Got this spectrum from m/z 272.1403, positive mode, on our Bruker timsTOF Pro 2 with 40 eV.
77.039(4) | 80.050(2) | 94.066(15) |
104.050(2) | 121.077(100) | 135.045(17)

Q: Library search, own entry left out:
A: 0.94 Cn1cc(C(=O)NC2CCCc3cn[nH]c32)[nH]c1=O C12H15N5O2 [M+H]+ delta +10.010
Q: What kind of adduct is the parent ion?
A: [M+H]+
Q: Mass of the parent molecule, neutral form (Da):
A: 271.1321
Q: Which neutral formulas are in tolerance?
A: C9H23Cl2N5 (-0.1 ppm), C14H22ClNO2 (-3.3 ppm), C15H17N3O2 (+3.5 ppm), C10H23FNO4P (-6.8 ppm); 19 CHNOPSFCl formulas within 10 ppm
Q: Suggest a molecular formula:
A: C15H17N3O2
Q: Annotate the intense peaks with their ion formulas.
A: 135.045 C8H7O2+; 121.077 C7H9N2+; 94.066 C6H8N+; 77.039 C6H5+
Q: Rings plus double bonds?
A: 9
Q: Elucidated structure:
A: c1cc(CNC2CCCc3cn[nH]c32)c2c(c1)OCO2
